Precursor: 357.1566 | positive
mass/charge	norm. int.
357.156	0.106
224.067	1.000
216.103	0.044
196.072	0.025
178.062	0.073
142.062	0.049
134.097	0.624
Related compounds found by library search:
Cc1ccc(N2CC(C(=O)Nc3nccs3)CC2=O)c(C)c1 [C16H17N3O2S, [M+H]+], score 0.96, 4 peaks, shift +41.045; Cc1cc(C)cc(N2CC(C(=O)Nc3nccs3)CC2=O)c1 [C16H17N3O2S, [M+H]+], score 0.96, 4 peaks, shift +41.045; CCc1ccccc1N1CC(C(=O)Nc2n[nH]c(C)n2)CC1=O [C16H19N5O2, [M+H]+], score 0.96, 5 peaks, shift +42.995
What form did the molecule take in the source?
[M+H]+
What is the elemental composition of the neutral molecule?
C18H20N4O4
Major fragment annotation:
224.067 C9H10N3O4+, 216.103 C13H14NO2+, 178.062 C8H8N3O2+, 142.062 C5H8N3O2+, 134.097 C9H12N+
Please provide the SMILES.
CCc1ccc(N2CC(C(=O)Nc3ccn(CC(=O)O)n3)CC2=O)cc1
What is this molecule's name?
2-{3-[1-(4-ethylphenyl)-5-oxopyrrolidine-3-amido]-1H-pyrazol-1-yl}acetic acid
MS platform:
Bruker timsTOF Pro 2
CE:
20 eV
CCS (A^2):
188.3
